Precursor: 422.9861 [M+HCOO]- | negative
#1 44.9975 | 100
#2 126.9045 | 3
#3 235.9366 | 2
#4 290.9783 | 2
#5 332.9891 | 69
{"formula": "C12H12FIN2O3", "fragments": "332.9891 C11H11FIN2O-, 44.9975 CHO2-", "diagnostic_ions": "126.9045 = iodide", "smiles": "CC(=O)NCC1CN(c2ccc(I)c(F)c2)C(=O)O1", "instrument": "Orbitrap ID-X", "collision_energy": "20% (normalized)"}
